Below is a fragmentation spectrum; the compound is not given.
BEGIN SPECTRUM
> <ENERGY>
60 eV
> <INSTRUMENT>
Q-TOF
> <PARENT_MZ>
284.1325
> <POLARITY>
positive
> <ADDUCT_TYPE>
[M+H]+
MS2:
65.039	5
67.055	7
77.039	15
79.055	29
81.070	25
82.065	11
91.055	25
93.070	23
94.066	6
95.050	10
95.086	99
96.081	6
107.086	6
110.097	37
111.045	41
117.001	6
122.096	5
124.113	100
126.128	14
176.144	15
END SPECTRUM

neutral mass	283.1242
precursor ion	C14H22NO3S+
formula	C14H21NO3S
rdbe	5
groups	sulfonamide, pyrrolidine, furan
smiles	Cc1cc(S(=O)(=O)N2CC3CCCCC3C2)c(C)o1
